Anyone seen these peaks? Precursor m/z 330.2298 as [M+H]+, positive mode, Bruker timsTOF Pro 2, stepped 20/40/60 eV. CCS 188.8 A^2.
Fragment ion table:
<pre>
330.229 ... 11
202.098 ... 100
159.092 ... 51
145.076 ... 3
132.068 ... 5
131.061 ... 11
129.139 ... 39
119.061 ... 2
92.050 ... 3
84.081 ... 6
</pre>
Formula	C18H27N5O
Smiles	CN(C)CC1CCN(C(=O)NCCCc2nc3ccccc3[nH]2)C1
Name	N-[3-(1H-1,3-benzodiazol-2-yl)propyl]-3-[(dimethylamino)methyl]pyrrolidine-1-carboxamide
